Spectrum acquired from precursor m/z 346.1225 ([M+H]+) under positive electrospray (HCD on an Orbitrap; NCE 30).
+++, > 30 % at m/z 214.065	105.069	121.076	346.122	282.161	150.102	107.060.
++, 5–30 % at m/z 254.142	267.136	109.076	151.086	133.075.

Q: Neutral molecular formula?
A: C17H19N3O3S
Q: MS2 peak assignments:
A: 214.065 C8H12N3O2S+; 121.076 C7H9N2+; 105.069 C8H9+
Q: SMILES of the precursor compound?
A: CC(C(=O)Nc1ccc2c(c1)N(C)S(=O)(=O)N2C)c1ccccc1
